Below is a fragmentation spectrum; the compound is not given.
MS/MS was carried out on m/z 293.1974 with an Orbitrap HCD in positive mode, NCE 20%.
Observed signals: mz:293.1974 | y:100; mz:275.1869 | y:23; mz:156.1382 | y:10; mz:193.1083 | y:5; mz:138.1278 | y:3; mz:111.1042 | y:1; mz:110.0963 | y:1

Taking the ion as [M+H]+, the neutral mass is 293.1974 - 1.0073 = 292.1901 Da.
There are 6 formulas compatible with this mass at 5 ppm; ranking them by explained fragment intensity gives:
C15H24N4O2 +0.7 ppm, 100%
C12H25FN4O3 -3.2 ppm, 88%
C15H32OS2 +2.3 ppm, 66%
C13H29N2O3P -5.0 ppm, 34%
In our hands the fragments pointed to C15H24N4O2: +0.7 ppm, RDBE 6.
Taking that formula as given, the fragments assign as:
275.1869 C15H23N4O+, loss of water (H2O)
193.1083 C9H13N4O+, loss of C6H12O
156.1382 C9H18NO+, loss of C6H7N3O
Each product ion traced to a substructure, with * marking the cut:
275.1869 *C1CCN(C2CCN(c3cnn(C)c3)C2=O)CC1(C)C
156.1382 *CC(*)N1CCC(O)C(C)(C)C1
Final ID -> Cn1cc(N2CCC(N3CCC(O)C(C)(C)C3)C2=O)cn1 | C15H24N4O2
